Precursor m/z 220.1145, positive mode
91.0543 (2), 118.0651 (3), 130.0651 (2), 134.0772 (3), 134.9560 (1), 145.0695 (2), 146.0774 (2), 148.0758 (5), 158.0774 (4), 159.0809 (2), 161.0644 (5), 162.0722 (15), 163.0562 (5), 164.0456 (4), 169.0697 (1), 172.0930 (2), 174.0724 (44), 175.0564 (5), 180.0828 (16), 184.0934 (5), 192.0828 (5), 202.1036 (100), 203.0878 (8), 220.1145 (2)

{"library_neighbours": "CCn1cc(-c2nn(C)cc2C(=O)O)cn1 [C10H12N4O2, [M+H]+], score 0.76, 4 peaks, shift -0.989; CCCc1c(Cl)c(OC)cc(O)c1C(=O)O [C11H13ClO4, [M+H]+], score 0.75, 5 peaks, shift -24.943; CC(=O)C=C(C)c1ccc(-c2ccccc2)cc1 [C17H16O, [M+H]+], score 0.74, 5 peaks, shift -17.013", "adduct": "[M+H-H2O]+", "neutral_mass": "237.1172", "formula": "C11H16BNO4", "groups": "alcohol; primary amine; benzene ring", "smiles": "NCC1OB(O)c2c(OCCCO)cccc21", "name": "Epetraborole", "instrument": "Orbitrap ID-X", "collision_energy": "NCE 30%"}
